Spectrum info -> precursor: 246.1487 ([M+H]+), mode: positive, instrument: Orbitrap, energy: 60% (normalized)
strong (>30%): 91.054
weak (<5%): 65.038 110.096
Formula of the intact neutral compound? C15H19NO2. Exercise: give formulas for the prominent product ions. 91.054 C7H7+. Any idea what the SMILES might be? O=C(OCc1ccccc1)C1CC2CCCC2N1.
